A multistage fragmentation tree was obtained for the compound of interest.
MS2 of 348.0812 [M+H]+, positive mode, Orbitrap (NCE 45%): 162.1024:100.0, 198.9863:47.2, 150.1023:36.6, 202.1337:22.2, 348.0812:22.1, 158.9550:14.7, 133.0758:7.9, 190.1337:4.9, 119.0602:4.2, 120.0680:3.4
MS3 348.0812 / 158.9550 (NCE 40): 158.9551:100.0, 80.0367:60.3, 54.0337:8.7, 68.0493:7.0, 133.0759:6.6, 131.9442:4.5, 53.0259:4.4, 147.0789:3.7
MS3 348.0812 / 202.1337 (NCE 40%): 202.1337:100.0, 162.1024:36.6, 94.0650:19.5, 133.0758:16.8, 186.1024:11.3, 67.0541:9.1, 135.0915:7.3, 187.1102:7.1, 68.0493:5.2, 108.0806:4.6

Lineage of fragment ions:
C15H19BrN5+, minus C11H15N3 gives C4H4BrN2+
C15H19BrN5+, minus C3H3BrN2 gives C12H16N3+
FORMULA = C15H18BrN5
SMILES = Cc1cc(N2CC(Cn3cc(Br)cn3)C2)nc(C2CC2)n1
